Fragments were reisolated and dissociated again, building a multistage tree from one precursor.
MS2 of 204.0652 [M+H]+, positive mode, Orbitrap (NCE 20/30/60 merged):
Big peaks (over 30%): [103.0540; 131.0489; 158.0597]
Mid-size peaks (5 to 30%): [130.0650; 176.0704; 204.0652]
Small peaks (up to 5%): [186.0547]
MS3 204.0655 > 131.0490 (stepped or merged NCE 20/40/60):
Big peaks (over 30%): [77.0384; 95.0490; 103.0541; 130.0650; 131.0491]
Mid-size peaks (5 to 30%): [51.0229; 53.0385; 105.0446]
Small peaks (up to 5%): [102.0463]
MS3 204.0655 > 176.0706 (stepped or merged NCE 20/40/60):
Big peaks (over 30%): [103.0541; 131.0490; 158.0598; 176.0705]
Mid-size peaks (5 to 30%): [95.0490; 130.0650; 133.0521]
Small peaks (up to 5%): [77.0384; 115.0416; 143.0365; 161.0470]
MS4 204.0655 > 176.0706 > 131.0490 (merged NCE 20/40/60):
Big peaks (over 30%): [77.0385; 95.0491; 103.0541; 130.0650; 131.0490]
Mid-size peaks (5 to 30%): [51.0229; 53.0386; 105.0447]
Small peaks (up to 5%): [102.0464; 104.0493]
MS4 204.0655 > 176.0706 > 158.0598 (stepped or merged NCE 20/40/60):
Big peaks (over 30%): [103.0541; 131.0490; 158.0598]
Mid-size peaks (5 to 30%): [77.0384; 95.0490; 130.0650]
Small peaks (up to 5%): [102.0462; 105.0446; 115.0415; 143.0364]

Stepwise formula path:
C11H10NO3+ -(CO)-> C10H10NO2+ -(CH3NO)-> C9H7O+
C11H10NO3+ -(CO)-> C10H10NO2+ -(H2O)-> C10H8NO+
Q: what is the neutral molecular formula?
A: C11H9NO3
Q: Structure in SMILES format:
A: O=c1[nH]c(CC(=O)O)cc2ccccc12
